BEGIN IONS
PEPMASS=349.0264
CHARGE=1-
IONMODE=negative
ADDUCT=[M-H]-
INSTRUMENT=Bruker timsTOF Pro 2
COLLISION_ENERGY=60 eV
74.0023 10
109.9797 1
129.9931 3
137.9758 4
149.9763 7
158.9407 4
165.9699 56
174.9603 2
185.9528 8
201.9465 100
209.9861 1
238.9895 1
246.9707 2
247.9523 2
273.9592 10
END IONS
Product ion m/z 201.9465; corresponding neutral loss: C8H9N3. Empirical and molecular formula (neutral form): C15H12Cl2N4O2. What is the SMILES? Cc1nn(C)c2ncc(C(=O)Nc3cc(Cl)c(Cl)cc3O)cc12.
